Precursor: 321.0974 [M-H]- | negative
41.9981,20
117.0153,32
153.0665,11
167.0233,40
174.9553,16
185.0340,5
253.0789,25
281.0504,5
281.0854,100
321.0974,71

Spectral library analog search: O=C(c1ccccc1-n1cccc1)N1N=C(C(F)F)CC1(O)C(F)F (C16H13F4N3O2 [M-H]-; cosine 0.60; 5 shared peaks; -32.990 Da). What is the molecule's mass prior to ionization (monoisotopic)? 322.1053. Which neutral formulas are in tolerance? C7H15ClF4N8 (+0.8 ppm), C11H19ClN4O5 (+0.9 ppm), C12H14F4N4O2 (-1.9 ppm), C9H18N6O5S (-3.9 ppm), C11H21F3O5S (-4.7 ppm); 31 CHNOPSFCl formulas within 5 ppm. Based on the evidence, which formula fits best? C12H14F4N4O2. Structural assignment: Cc1cc(C)n(CC(=O)N2N=C(C(F)F)CC2(O)C(F)F)n1. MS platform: Orbitrap ID-X. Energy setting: 20% (normalized).
